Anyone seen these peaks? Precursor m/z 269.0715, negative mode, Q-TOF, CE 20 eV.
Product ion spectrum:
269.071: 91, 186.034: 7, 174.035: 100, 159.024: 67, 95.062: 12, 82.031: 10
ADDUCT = [M-H]-
NEUTRAL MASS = 270.0787
CANDIDATE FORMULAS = C10H20ClO4P (0.0 ppm), C10H14N4O3S (+0.4 ppm), C11H20Cl2O3 (-0.6 ppm), C7H12F2N4O5 (+4.4 ppm), C8H19N2O4PS (-5.7 ppm); 33 CHNOPSFCl formulas within 10 ppm
FORMULA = C10H14N4O3S
SMILES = Cc1nn(C)cc1S(=O)(=O)NCc1ocnc1C
